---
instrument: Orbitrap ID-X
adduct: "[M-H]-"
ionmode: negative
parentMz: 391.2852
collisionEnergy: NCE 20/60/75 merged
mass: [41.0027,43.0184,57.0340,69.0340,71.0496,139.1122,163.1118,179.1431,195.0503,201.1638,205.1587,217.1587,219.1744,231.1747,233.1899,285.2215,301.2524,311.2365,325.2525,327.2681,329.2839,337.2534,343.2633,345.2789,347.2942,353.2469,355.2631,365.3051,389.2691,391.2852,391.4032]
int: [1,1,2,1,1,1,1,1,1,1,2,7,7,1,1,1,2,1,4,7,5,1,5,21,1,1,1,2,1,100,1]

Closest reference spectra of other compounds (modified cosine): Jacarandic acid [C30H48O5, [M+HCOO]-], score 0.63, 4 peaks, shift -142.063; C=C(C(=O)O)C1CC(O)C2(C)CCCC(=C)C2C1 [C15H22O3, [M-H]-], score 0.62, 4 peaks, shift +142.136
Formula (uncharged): C24H40O4
Major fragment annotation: 345.2789 C23H37O2-, 327.2681 C23H35O-, 217.1587 C15H21O-
Putative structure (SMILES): C(CC(=O)O)C(C)C1CCC2C3C(O)CC4CCCCC4(C)C3CC(O)C12C
Proposed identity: Isodeoxycholic acid
